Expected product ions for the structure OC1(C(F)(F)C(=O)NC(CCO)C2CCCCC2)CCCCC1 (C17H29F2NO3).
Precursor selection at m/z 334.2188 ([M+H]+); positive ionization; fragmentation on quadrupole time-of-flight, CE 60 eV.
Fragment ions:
large (>30%): [79.0550 81.0707 [C6H9+] 91.0550 139.0558 [C8H8FO+]]
medium (5-30%): [93.0706 95.0861 [C7H11+] 109.0454 [C4H7F2O+] 156.0824 [C8H11FNO+]]
Ion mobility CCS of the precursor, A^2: 178.1
